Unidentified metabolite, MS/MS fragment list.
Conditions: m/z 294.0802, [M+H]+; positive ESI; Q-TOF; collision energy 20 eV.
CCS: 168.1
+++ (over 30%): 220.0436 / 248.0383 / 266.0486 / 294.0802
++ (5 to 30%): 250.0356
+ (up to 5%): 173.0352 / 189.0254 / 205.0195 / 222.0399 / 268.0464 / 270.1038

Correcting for [M+H]+, the parent compound comes out at 294.0802 - 1.0073 = 293.0729 Da.
Mass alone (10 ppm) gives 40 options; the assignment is C14H15NO4S, error +2.5 ppm, RDBE 8.
Fragment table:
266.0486 C12H12NO4S+, loss of ethylene (C2H4)
248.0383 C12H10NO3S+, loss of ethanol (C2H6O)
220.0436 C11H10NO2S+, loss of C3H6O2 (methyl acetate or propionic acid)
205.0195 C10H7NO2S+, loss of C4H9O2
189.0254 C10H7NOS+, loss of C4H9O3
Substructures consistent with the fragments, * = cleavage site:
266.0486 *OC(=O)c1nc(-c2ccc(OC)c(OC)c2)cs1
248.0383 *C(=O)c1nc(-c2ccc(OC)c(OC)c2)cs1
220.0436 *c1nc(-c2ccc(OC)c(OC)c2)cs1
Confirmed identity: ethyl 4-(3,4-dimethoxyphenyl)-1,3-thiazole-2-carboxylate, C14H15NO4S, CCOC(=O)c1nc(-c2ccc(OC)c(OC)c2)cs1
